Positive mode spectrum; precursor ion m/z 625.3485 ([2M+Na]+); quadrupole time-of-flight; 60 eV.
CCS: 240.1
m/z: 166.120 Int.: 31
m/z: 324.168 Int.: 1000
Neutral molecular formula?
C17H23N3O2
Fragmentation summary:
324.168 C17H23N3NaO2+; 166.120 C8H17NNaO+
RDB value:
8
Which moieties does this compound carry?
alcohol, nitrile, urea, benzene ring
Resolved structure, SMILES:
CC1(CNC(=O)NCc2cccc(C#N)c2)CCCCC1O
